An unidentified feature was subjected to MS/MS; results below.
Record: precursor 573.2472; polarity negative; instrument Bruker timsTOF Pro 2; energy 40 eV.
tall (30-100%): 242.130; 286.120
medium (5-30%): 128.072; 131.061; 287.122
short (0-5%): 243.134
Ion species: [2M-H]-. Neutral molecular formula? C15H17N3O3. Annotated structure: CC1CN(C(=O)Cn2ncc3ccccc32)CC1C(=O)O. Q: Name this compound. (3S,4S)-1-[2-(1H-indazol-1-yl)acetyl]-4-methylpyrrolidine-3-carboxylic acid.
